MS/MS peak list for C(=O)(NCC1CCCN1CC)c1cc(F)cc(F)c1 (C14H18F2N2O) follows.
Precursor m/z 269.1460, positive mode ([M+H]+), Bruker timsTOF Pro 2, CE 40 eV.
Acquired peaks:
Large, > 30 %: 141.0152 / 112.1124 / 84.0808. Medium, 5–30 %: 113.0201 / 98.0967. Small, ≤ 5 %: 110.0968 / 67.0542.
CCS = 160.0
